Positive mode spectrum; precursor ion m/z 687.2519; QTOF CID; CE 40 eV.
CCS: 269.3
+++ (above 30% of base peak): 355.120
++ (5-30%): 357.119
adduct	[2M+Na]+
neutral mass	332.1307
formula	C16H20N4O2S
